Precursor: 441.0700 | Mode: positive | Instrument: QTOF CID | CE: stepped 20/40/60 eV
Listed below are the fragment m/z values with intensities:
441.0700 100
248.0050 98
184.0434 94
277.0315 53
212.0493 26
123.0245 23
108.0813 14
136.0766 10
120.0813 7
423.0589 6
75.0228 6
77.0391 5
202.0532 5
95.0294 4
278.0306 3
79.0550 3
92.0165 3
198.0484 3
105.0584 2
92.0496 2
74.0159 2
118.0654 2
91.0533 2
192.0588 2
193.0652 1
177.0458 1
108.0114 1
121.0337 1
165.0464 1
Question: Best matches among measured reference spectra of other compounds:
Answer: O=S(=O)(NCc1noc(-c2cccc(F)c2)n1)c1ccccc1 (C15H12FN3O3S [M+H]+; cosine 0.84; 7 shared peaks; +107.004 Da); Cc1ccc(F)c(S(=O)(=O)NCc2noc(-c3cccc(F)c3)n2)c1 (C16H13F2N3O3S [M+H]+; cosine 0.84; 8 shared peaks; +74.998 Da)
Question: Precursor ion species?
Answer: [M+H]+
Question: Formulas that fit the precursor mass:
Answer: C17H17FN4O5S2 (+0.6 ppm), C12H15ClF6N6OS (+1.5 ppm), C12H17F5N4O4S2 (+3.6 ppm); 367 CHNOPSFCl formulas within 10 ppm
Question: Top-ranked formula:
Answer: C17H17FN4O5S2
Question: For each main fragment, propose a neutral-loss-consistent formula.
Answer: 423.0589 C17H16FN4O4S2+; 248.0050 C8H10NO4S2+; 75.0228 C6H3+
Question: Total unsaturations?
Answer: 11
Question: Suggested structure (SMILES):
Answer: CN(C)S(=O)(=O)c1ccc(S(=O)(=O)NCc2noc(-c3cccc(F)c3)n2)cc1
Question: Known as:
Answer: N4-{[5-(3-fluorophenyl)-1,2,4-oxadiazol-3-yl]methyl}-N1,N1-dimethylbenzene-1,4-disulfonamide
